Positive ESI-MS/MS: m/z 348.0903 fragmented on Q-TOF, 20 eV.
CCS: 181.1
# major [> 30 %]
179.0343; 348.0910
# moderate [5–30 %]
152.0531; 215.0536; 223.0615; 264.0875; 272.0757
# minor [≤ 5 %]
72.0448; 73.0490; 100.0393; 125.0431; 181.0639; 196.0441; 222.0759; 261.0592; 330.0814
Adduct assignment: [M+H]+. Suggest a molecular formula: C17H17NO5S. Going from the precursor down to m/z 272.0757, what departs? C2H4O3. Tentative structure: O=C(O)COc1cccc(C(=O)N2CCOC(c3ccsc3)C2)c1.
